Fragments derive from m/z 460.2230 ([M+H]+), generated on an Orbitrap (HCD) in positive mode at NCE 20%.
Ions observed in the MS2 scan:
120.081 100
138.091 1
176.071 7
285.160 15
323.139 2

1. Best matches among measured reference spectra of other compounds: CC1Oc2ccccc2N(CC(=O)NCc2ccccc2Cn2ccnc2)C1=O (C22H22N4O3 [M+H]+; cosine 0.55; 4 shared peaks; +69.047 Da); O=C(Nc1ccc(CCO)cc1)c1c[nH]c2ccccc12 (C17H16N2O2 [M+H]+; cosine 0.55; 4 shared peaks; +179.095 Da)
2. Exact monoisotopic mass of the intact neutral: 459.2158
3. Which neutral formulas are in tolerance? C27H29N3O4 (-0.2 ppm), C15H32F3N9S2 (-3.7 ppm), C20H40ClFNO3PS (+4.0 ppm), C26H34ClNO4 (-4.2 ppm); 77 CHNOPSFCl formulas within 5 ppm
4. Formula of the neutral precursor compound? C27H29N3O4
5. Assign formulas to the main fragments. 285.160 C17H21N2O2+, 176.071 C10H10NO2+, 120.081 C8H10N+
6. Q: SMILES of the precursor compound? CCOc1ccc(NC(=O)C(Cc2ccccc2)NC(=O)CNC(=O)c2ccc(C)cc2)cc1
